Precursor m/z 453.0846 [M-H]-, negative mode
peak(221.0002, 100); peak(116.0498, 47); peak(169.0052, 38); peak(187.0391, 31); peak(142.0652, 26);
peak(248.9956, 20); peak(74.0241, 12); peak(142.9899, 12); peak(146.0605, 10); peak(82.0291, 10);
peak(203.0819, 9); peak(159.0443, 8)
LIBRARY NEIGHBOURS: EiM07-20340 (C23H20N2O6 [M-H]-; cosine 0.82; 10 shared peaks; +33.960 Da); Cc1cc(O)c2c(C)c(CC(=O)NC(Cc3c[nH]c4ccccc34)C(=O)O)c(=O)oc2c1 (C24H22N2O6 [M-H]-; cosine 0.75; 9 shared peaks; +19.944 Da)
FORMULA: C23H19ClN2O6
FRAGMENTS: 221.0002 C11H6ClO3-; 187.0391 C11H7O3-; 116.0498 C8H6N-
DIAGNOSTIC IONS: 74.0241 = glycinate
SMILES: c1cccc2c(CC(NC(=O)Cc3c(C)c4cc(Cl)c(O)cc4oc3=O)C(=O)O)c[nH]c12
INSTRUMENT: Orbitrap ID-X
COLLISION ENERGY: 60% (normalized)
